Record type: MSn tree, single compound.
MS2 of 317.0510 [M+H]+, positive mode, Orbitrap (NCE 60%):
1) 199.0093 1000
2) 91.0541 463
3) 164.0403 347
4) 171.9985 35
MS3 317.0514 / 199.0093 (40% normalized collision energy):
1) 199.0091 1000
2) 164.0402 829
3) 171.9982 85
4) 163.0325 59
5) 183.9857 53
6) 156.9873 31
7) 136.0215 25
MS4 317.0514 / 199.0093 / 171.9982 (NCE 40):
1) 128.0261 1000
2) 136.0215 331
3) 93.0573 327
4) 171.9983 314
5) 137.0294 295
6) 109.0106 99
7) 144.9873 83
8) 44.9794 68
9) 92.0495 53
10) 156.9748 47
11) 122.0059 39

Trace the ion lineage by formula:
C16H14ClN2OS+, minus C8H6O gives C8H8ClN2S+, minus CHN gives C7H7ClNS+
{"formula": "C16H13ClN2OS", "smiles": "Cc1cc2sc(NC(=O)Cc3ccccc3)nc2cc1Cl"}
